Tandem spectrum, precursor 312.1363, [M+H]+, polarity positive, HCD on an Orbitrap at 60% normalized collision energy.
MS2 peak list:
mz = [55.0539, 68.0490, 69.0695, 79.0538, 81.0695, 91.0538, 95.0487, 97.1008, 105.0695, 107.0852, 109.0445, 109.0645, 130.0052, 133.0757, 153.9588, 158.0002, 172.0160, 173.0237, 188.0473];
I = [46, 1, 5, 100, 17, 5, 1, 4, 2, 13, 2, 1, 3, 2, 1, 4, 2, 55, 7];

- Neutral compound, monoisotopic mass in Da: 311.1288
- The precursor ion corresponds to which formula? C16H23ClNO3+
- Label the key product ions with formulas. 188.0473 C8H11ClNO2+; 173.0237 C10H5O3+; 107.0852 C8H11+; 91.0538 C7H7+; 81.0695 C6H9+; 79.0538 C6H7+; 69.0695 C5H9+; 55.0539 C4H7+
- The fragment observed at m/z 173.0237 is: C10H5O3+
- Precursor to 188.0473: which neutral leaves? C8H12O
- What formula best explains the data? C16H22ClNO3
- Sum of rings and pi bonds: 6
- What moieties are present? amide; methoxy; benzene ring; aryl chloride
- Write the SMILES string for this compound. COc1cc(NC(=O)CCC2CCCC2)c(OC)cc1Cl
